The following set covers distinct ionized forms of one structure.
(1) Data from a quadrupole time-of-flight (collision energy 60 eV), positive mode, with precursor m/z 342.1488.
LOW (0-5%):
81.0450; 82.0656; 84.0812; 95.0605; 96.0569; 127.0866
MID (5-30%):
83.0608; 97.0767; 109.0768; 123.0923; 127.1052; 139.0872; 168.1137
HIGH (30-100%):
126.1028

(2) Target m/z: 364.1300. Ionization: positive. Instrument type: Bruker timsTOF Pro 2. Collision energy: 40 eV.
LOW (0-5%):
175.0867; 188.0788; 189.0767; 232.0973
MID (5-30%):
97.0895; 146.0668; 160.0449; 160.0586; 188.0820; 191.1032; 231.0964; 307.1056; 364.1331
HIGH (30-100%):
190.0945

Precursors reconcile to 341.1415 from 342.1488 as [M+H]+; 341.1408 from 364.1300 as [M+Na]+.
formula	C15H23N3O4S
fragments	from the [M+Na]+ precursor, 190.0945 C8H13N3NaO+; 188.0820 C10H10N3O+; 97.0895 C6H11N+
smiles	Cc1nc(C2CCCN(C(=O)CS(=O)(=O)C3CCCC3)C2)no1
